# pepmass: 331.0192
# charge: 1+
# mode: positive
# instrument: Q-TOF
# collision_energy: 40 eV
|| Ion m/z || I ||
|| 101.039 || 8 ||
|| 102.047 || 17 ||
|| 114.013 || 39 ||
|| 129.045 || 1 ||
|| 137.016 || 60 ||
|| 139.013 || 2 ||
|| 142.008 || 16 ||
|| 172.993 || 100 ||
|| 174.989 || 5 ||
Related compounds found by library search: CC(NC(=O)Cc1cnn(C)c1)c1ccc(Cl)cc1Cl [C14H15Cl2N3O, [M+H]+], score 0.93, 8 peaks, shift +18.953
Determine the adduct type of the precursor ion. [M+H]+
Calc. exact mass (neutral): 330.0109
Molecular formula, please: C12H12Cl2N4OS
Major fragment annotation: 172.993 C8H7Cl2+, 137.016 C8H6Cl+, 114.013 C3H4N3S+
Structural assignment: CC(NC(=O)CSc1nnc[nH]1)c1ccc(Cl)cc1Cl
